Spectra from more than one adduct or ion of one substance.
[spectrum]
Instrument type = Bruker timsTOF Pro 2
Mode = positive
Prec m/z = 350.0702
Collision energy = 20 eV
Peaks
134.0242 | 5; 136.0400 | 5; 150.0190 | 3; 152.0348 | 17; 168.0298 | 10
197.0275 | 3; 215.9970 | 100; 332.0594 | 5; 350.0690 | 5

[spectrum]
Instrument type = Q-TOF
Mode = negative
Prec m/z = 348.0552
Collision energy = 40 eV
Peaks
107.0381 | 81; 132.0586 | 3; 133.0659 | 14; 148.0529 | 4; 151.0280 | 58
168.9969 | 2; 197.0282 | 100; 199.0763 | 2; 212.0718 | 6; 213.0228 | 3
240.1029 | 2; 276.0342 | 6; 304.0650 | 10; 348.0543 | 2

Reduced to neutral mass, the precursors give 349.0629 from 350.0702 as [M+H]+; 349.0625 from 348.0552 as [M-H]-.
Question: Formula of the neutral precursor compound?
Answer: C16H15NO6S
Question: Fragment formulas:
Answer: from the [M+H]+ precursor, 332.0594 C16H14NO5S+; 215.9970 C7H6NO5S+; 152.0348 C7H6NO3+; 136.0400 C7H6NO2+; 134.0242 C7H4NO2+
Question: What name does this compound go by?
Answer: 4-(3,4-dihydro-2H-1-benzopyran-6-sulfonamido)-2-hydroxybenzoic acid
Question: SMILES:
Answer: O=C(O)c1ccc(NS(=O)(=O)c2ccc3c(c2)CCCO3)cc1O
